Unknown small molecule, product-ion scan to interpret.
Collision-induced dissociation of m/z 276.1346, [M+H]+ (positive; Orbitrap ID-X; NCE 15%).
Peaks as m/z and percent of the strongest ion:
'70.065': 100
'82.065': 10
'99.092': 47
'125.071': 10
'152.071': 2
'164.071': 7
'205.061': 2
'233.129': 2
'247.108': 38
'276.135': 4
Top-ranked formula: C14H17N3O3
Q: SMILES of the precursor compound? c1cc(NC(=O)NC2C3CNCC32)c2c(c1)OCCO2
